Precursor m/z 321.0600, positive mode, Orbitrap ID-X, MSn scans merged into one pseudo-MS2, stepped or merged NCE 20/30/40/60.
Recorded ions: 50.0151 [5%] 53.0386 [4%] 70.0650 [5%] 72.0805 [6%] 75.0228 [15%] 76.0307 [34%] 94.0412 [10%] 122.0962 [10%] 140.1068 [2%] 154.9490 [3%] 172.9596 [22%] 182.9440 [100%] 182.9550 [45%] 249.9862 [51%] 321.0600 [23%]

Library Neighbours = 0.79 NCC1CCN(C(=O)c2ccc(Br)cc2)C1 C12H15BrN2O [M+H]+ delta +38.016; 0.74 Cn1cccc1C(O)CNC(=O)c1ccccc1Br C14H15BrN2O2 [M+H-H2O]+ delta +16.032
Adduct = [M+H]+
Formula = C15H17BrN2O
Groups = amide, tertiary amine, benzene ring, pyrrolidine, aryl bromide, alkyne
Smiles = N(CC#CCN1CCCC1)C(=O)c1ccc(Br)cc1
